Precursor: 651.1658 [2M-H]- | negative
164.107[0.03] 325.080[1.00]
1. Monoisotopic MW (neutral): 326.0871
2. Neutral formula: C13H18N4O2S2
3. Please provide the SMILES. C1CC(c2n[nH]c(C)n2)CCN1S(=O)(=O)c1ccc(C)s1
4. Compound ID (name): 4-(5-methyl-1H-1,2,4-triazol-3-yl)-1-[(5-methylthiophen-2-yl)sulfonyl]piperidine
5. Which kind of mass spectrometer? Bruker timsTOF Pro 2
6. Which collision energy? 40 eV
7. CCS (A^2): 234.3
